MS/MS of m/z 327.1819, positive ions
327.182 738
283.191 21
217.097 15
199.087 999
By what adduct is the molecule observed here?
[M+H]+
Computed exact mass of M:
326.1743
Possible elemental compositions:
C18H22N4O2 (+1.1 ppm), C12H27ClN4O4 (+7.8 ppm), C14H18N10 (+9.3 ppm); 33 CHNOPSFCl formulas within 10 ppm
Molecular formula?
C18H22N4O2
Main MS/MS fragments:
199.087 C12H11N2O+
Any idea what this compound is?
1,6-dimethyl-4-[5-methyl-2-(3-methylphenyl)-1H-imidazole-4-carbonyl]piperazin-2-one
Inferred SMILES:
Cc1cccc(-c2nc(C(=O)N3CC(=O)N(C)C(C)C3)c(C)[nH]2)c1
Instrument:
Bruker timsTOF Pro 2
Energy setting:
20 eV
Collision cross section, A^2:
179.3
